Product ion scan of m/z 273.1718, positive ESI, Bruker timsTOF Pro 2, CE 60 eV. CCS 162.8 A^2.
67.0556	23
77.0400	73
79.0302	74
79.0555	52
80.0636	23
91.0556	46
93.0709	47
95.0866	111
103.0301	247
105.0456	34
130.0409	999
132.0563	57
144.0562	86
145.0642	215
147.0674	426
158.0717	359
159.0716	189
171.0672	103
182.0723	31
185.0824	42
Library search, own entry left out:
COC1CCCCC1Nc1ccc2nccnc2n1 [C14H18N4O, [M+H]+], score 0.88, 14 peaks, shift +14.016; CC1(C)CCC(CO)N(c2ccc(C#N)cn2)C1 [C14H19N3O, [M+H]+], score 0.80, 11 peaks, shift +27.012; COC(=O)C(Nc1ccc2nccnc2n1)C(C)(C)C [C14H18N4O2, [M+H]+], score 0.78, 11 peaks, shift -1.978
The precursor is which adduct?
[M+H]+
Neutral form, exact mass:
272.1637
Formula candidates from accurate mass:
C15H20N4O (+3.0 ppm), C13H25N2O2P (-3.1 ppm), C9H22F2N4O3 (-5.4 ppm), C10H20F4N4 (+7.8 ppm), C14H24O5 (+7.9 ppm); 11 CHNOPSFCl formulas within 10 ppm
Provide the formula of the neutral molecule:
C15H20N4O
Which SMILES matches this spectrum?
COC1CCCCCC1Nc1ccc2nccnc2n1
